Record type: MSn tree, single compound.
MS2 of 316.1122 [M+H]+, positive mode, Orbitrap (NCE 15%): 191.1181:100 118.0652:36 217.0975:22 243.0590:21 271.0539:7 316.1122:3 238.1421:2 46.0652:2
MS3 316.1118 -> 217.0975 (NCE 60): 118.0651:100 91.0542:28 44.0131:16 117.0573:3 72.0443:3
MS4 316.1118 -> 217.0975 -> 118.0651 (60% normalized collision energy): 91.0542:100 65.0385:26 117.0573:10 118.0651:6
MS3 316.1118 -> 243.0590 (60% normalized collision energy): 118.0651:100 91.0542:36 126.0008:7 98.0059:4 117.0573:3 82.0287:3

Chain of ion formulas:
C16H18N3O2S+ -(C4H5NS)-> C12H13N2O2+ -(C4H5NO2)-> C8H8N+
C16H18N3O2S+ -(C3H7NO)-> C13H11N2OS+
Write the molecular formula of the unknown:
C16H17N3O2S
Please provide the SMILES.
CCNC(=O)C1Cc2ccccc2N1C(=O)Nc1cccs1
